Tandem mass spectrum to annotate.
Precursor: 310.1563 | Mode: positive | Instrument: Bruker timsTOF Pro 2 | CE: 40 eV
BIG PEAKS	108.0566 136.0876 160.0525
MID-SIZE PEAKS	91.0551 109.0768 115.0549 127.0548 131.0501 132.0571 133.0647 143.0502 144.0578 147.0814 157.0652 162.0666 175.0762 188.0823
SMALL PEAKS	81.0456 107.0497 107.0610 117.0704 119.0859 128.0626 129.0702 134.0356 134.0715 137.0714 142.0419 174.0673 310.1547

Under [M+H]+, neutral M equals 310.1563 - 1.0073 = 309.1490 Da.
formula_candidates=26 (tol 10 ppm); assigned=C18H19N3O2; error=+4.2 ppm; rdbe=11
Fragment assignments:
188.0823 C10H10N3O+, loss of C8H10O
162.0666 C8H8N3O+, loss of C10H12O
160.0525 C8H6N3O+, loss of C10H14O
147.0814 C10H11O+, loss of C8H9N3O
144.0578 C8H6N3+, loss of C10H14O2
136.0876 C7H10N3+, loss of C11H10O2
132.0571 C7H6N3+, loss of C11H14O2
108.0566 C5H6N3+, loss of C13H14O2
91.0551 C7H7+, loss of C11H13N3O2; benzyl/tropylium
Our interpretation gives N-(2-cyclopropylpyrimidin-5-yl)-2-(3-methoxyphenyl)cyclopropane-1-carboxamide (C18H19N3O2): COc1cccc(C2CC2C(=O)Nc2cnc(C3CC3)nc2)c1
